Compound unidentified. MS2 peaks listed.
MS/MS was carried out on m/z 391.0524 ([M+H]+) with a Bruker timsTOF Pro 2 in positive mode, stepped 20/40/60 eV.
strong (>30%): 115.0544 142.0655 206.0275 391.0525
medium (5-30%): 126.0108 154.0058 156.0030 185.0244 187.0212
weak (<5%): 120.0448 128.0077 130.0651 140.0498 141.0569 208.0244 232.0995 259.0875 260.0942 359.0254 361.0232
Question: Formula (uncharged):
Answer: C18H15ClN2O4S
Question: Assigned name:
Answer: methyl 2-chloro-5-(3-methylquinoline-8-sulfonamido)benzoate
Question: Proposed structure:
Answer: COC(=O)c1cc(NS(=O)(=O)c2cccc3cc(C)cnc23)ccc1Cl
